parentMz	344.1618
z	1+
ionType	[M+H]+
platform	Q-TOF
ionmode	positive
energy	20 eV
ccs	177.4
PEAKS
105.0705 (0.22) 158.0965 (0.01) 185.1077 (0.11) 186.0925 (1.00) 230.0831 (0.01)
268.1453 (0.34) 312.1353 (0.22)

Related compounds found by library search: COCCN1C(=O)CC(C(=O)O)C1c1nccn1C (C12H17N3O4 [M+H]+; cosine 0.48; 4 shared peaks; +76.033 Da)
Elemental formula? C18H21N3O4
Which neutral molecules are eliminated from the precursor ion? CH4O (methanol) to 312.1353
Write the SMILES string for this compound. C1(c2cnn(C)c2)C(C(=O)O)CC(=O)N1Cc1cccc(COC)c1
